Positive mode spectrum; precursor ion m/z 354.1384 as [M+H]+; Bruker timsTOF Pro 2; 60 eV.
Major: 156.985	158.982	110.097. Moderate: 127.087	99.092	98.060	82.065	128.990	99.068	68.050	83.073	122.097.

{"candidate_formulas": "C17H21ClFN3O2 (+1.4 ppm), C12H22Cl2FN7 (+3.8 ppm), C11H22F3NO8 (+3.9 ppm), C12H19ClF3N7 (-8.9 ppm); 66 CHNOPSFCl formulas within 10 ppm", "formula": "C17H21ClFN3O2", "fragments": "156.985 C7H3ClFO+, 128.990 C6H3ClF+, 127.087 C6H11N2O+, 110.097 C7H12N+, 99.092 C5H11N2+, 99.068 C5H9NO+, 98.060 C5H8NO+, 82.065 C5H8N+", "smiles": "CN1CCC(N2CCC(NC(=O)c3ccc(Cl)cc3F)CC2)C1=O"}
